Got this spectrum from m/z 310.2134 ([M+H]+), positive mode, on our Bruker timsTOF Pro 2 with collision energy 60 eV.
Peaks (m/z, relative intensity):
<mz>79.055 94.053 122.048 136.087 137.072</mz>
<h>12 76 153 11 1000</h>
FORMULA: C16H27N3O3
GROUPS: ester, amide, methoxy, pyrazole
SMILES: COC(=O)C(C)(C)NC(=O)c1cc(C(C)C)n(C(C)(C)C)n1
